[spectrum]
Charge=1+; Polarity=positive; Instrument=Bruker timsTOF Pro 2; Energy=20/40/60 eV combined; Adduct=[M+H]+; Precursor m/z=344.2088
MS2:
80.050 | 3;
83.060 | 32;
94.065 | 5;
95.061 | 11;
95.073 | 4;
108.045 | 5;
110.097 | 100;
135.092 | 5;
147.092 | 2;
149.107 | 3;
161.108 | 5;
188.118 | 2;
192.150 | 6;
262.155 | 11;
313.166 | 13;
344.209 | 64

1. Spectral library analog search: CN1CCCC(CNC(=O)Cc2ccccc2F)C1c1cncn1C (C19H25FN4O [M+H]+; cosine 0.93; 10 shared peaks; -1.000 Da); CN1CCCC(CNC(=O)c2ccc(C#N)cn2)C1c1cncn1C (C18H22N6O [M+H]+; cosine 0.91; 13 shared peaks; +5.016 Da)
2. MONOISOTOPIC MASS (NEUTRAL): 343.2008
3. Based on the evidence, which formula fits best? C18H25N5O2
4. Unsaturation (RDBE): 9
5. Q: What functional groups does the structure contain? amide; tertiary amine; piperidine; imidazole
6. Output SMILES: CN1CCCC(CNC(=O)c2cc(C3CC3)no2)C1c1cncn1C
